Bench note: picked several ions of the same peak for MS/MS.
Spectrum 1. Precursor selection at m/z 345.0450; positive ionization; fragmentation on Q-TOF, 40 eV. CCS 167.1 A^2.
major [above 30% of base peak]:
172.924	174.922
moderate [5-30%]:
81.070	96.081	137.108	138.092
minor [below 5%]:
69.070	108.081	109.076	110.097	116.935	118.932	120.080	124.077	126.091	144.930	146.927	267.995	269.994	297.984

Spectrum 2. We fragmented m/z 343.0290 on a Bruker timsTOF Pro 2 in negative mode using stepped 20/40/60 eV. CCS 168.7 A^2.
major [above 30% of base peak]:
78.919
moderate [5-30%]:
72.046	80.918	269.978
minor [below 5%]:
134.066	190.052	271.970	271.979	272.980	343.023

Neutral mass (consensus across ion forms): 344.0377 from 345.0450 as [M+H]+, 344.0363 from 343.0290 as [M-H]-
formula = C13H17BrN2O4
fragments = from the [M+H]+ precursor, 172.924 C5H2BrO2+, 138.092 C8H12NO+, 137.108 C8H13N2+, 96.081 C6H10N+, 81.070 C6H9+
smiles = C1N(C(=O)c2coc(Br)c2)CCCC1(O)CC(=O)NC
name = 2-[1-(5-bromofuran-3-carbonyl)-3-hydroxypiperidin-3-yl]-N-methylacetamide
